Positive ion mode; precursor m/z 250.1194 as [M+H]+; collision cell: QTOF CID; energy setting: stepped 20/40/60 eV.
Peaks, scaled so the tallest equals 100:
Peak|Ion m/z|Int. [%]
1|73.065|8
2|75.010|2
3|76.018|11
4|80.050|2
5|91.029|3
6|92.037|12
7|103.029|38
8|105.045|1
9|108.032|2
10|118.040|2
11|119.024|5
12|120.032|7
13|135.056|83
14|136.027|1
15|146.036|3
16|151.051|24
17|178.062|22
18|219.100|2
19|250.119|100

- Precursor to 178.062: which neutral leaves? C4H8O
- Molecular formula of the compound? C12H15N3O3
- Which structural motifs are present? methoxy, pyridine
- What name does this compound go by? 2-methoxy-4-[5-(2-methoxypropan-2-yl)-1,2,4-oxadiazol-3-yl]pyridine
- Structure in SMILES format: COc1cc(-c2noc(C(C)(C)OC)n2)ccn1
